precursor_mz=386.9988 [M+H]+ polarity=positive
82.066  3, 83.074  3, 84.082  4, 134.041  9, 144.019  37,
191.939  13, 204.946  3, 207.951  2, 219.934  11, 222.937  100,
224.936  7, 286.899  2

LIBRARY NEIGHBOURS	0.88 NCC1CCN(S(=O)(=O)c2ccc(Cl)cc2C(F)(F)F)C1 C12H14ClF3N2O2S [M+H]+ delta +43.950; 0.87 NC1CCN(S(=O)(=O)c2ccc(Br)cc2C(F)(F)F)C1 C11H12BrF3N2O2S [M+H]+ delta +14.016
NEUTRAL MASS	385.9911
FORMULA	C12H14BrF3N2O2S
NAME	1-{1-[4-bromo-2-(trifluoromethyl)benzenesulfonyl]pyrrolidin-2-yl}methanamine
SMILES	NCC1CCCN1S(=O)(=O)c1ccc(Br)cc1C(F)(F)F
INSTRUMENT	Bruker timsTOF Pro 2
COLLISION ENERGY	60 eV
CCS	171.6
